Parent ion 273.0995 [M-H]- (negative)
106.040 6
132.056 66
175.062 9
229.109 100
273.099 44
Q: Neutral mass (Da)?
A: 274.1066
Q: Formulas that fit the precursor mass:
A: C13H14N4O3 (+0.7 ppm), C6H20ClN6O2P (-2.2 ppm), C11H11FN8 (-8.4 ppm); 26 CHNOPSFCl formulas within 10 ppm
Q: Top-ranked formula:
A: C13H14N4O3
Q: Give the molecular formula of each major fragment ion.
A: 229.109 C12H13N4O-, 175.062 C8H7N4O-, 132.056 C7H6N3-
Q: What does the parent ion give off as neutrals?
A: CO2 (carbon dioxide) to 229.109
Q: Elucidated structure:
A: C1C(C(=O)O)CCN1C(=O)c1cnc2n[nH]c(C)c2c1
Q: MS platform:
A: Bruker timsTOF Pro 2
Q: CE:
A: stepped 20/40/60 eV
Q: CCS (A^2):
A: 186.0
